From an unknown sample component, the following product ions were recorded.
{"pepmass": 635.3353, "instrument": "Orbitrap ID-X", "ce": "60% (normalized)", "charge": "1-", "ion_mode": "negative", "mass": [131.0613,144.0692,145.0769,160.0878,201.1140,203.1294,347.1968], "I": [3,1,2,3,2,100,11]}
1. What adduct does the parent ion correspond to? [M-H]-
2. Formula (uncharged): C38H40N10
3. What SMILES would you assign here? Cc1ccc2nc(CN(CCN(Cc3nc4ccc(C)cc4[nH]3)Cc3nc4ccc(C)cc4[nH]3)Cc3nc4ccc(C)cc4[nH]3)[nH]c2c1
